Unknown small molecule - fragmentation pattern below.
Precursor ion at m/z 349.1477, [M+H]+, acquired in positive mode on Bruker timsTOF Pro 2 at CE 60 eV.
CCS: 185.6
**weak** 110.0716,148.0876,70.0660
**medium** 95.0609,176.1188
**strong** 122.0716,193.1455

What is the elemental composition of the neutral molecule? C17H18F2N4O2
Structure, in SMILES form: Cc1cc(N2CCC(NC(=O)c3c(O)cc(F)cc3F)CC2)ncn1
